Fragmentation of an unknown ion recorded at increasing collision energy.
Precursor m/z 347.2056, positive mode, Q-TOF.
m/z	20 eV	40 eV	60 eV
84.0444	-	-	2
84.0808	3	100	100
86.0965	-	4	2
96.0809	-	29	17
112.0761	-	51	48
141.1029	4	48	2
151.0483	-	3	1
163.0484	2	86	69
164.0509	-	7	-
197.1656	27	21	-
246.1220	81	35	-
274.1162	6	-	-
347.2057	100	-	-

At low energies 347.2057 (C16H26F3N4O+) dominates the spectrum; 84.0808 (C5H10N+) does so at high energies.
adduct	[M+H]+
fragments	246.1220 C11H15F3N3+; 197.1656 C11H21N2O+; 163.0484 C6H6F3N2+; 141.1029 C7H13N2O+; 112.0761 C6H10NO+; 96.0809 C6H10N+; 84.0808 C5H10N+
formula	C16H25F3N4O
smiles	CC(C)(C)NC(=O)C1CCCCN1Cc1nccn1CC(F)(F)F
name	N-tert-butyl-1-{[1-(2,2,2-trifluoroethyl)-1H-imidazol-2-yl]methyl}piperidine-2-carboxamide
